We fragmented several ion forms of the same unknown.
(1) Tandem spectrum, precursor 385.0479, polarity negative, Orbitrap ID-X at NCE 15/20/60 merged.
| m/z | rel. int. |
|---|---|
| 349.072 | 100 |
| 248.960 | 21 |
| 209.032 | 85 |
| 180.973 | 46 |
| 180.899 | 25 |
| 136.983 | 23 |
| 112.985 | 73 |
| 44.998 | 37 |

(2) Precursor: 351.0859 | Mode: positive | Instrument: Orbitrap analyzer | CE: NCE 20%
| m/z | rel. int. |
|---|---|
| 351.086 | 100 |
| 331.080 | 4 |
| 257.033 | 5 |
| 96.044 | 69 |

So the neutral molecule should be 350.0785 from 385.0479 as [M+Cl]-; 350.0786 from 351.0859 as [M+H]+.
{"formula": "C16H10F4N4O", "fragments": "from the [M+H]+ precursor, 331.080 C16H10F3N4O+, 257.033 C11H5F4N2O+", "smiles": "O=C(Nc1ccncc1)c1cnn(-c2ccccc2F)c1C(F)(F)F"}
